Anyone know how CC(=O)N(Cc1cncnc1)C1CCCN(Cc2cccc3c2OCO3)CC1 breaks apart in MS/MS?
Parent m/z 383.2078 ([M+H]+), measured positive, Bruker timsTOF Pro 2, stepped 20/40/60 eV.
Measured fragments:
135.0444;1.00[C8H7O2+]  383.2086;0.60[C21H27N4O3+]  232.1334;0.16[C14H18NO2+]  77.0385;0.11[C6H5+]  79.0542;0.07[C6H7+]  105.0337;0.05[C7H5O+]  96.0813;0.03[C6H10N+]
Ion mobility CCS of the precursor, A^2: 192.7
